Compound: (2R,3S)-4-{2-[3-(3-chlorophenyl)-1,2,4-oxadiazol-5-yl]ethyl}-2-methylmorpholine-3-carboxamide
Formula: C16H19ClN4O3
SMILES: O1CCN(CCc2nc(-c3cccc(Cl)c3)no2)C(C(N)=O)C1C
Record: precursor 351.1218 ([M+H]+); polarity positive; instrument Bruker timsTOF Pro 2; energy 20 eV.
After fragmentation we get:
100.076   18 | 112.076   8 | 129.103   8 | 157.098   100 | 306.101   10 | 351.123   17
